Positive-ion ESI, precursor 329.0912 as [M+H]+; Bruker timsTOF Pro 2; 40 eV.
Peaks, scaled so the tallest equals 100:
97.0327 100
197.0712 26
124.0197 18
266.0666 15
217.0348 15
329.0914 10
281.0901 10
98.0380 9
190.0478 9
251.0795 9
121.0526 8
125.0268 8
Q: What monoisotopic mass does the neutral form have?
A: 328.0835
Q: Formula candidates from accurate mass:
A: C15H12F4N2O2 (+1.3 ppm), C11H20O9S (+3.4 ppm), C15H15F3N2OS (-5.5 ppm), C11H8F4N8 (+9.5 ppm); 83 CHNOPSFCl formulas within 10 ppm
Q: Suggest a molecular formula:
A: C15H12F4N2O2
Q: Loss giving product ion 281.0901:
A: CHFO
Q: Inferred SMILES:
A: COc1ccccc1N(CC(F)(F)F)C(=O)c1ccncc1F
